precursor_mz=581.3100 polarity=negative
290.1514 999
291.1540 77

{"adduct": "[2M-H]-", "neutral_mass": "291.1583", "formula": "C15H21N3O3", "fragments": "290.1514 C15H20N3O3-", "instrument": "Bruker timsTOF Pro 2", "collision_energy": "20 eV", "ccs": "234.8"}
